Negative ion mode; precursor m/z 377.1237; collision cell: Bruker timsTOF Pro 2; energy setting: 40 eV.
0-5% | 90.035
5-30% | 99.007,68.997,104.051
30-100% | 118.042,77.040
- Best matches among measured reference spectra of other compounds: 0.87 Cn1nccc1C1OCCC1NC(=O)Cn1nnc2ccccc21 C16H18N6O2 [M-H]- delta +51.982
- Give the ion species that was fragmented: [M-H]-
- Formulas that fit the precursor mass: C18H17F3N4O2 (+1.6 ppm), C12H22N6O6S (-3.1 ppm), C20H20F2O5 (+8.2 ppm), C16H19FN6O2S (+9.4 ppm); 127 CHNOPSFCl formulas within 10 ppm
- Which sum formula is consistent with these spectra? C18H17F3N4O2
- How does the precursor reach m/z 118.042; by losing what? C12H12F3NO2
- SMILES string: O=C(Cn1nnc2ccccc21)NCc1ccc(COCC(F)(F)F)cc1
